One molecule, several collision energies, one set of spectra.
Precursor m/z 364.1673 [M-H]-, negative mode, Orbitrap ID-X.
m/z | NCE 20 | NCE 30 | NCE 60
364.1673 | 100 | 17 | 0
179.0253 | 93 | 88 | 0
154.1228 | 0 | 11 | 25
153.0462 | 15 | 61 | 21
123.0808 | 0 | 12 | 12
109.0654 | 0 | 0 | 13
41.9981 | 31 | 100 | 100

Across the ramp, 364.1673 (C18H23FN3O4-) is the base peak at the low end and 41.9981 (CNO-) at the high end.
- Fragment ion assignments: 109.0654 C7H9O-; 41.9981 CNO-
- Composition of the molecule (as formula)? C18H24FN3O4
- What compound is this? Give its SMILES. NC(=O)c1cc(NC(=O)N2CCOCC2C2CCCCC2O)ccc1F
